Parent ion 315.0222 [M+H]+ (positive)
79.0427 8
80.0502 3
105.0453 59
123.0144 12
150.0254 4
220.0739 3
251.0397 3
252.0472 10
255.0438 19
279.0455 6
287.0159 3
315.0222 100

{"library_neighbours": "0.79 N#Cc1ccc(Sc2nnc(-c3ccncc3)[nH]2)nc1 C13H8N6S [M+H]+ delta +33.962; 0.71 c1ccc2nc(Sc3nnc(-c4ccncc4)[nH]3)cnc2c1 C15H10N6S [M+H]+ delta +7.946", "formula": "C13H7ClN6S", "smiles": "N#Cc1cnc(Sc2nnc(-c3ccncc3)[nH]2)c(Cl)c1", "instrument": "Bruker timsTOF Pro 2", "collision_energy": "stepped 20/40/60 eV", "ccs": "175.7"}
